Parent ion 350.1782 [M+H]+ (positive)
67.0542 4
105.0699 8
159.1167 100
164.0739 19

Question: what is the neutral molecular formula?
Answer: C19H27NO3S
Question: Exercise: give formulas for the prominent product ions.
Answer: 164.0739 C6H14NO2S+, 159.1167 C12H15+, 105.0699 C8H9+
Question: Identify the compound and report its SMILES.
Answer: Cc1cccc(C2(C(=O)N3CCCC(S(C)(=O)=O)C3)CCCC2)c1
Question: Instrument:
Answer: Orbitrap ID-X
Question: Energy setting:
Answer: NCE 30%
